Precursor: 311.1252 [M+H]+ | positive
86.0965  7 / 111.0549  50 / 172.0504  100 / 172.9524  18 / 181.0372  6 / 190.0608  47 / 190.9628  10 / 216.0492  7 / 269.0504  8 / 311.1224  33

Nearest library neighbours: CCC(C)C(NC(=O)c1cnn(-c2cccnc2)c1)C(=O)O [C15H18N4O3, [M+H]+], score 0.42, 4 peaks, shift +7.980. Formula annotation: C15H14N6O2. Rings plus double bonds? 12. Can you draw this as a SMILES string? c1ccc(-n2ncc(C(=O)N3CC(c4nc(C)no4)C3)n2)cc1. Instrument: Orbitrap ID-X. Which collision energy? 30% (normalized).
